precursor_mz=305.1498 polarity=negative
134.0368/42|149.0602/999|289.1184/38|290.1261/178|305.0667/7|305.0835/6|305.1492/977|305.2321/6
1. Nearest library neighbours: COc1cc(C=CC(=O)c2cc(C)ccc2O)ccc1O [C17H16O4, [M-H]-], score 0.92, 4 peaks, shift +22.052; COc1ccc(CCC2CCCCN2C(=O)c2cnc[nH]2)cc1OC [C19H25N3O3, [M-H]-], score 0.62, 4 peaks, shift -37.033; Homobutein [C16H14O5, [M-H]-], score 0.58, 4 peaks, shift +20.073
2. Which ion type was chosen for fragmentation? [M-H]-
3. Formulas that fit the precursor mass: C11H23ClN6O2 (-0.1 ppm), C17H23FN2S (+1.6 ppm), C14H24F2N2OS (-2.2 ppm), C7H21F3N8S (+2.9 ppm), C16H22N2O4 (-2.9 ppm); 11 CHNOPSFCl formulas within 5 ppm
4. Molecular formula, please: C16H22N2O4
5. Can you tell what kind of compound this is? Cinnamic acids and derivatives / Hydroxycinnamic acids and derivatives
6. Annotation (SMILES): COc1cc(C=CC(=O)NCCCCNC(C)=O)ccc1O
7. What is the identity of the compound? (E)-N-(4-acetamidobutyl)-3-(4-hydroxy-3-methoxyphenyl)prop-2-enamide
8. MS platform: Orbitrap ID-X
9. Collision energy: NCE 20%
